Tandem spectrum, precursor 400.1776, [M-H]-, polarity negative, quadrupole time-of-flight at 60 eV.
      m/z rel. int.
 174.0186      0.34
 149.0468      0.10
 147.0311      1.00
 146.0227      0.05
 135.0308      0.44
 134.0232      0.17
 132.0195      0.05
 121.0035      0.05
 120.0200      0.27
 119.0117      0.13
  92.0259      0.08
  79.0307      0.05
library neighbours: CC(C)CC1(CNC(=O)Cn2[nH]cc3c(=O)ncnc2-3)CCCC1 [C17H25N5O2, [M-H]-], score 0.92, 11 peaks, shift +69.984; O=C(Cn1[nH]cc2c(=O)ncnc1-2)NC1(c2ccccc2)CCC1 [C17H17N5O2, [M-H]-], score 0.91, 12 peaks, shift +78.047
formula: C23H23N5O2
fragments: 174.0186 C7H2N4O2-, 149.0468 C6H5N4O-, 147.0311 C6H3N4O-, 135.0308 C5H3N4O-, 120.0200 C5H2N3O-
groups: amide, benzene ring, pyrazole, pyrimidine
smiles: O=C(Cn1[nH]cc2c(=O)ncnc1-2)NC(CCCc1ccccc1)c1ccccc1
name: N-(1,4-diphenylbutyl)-2-{4-oxo-1H,2H,4H-pyrazolo[3,4-d]pyrimidin-1-yl}acetamide
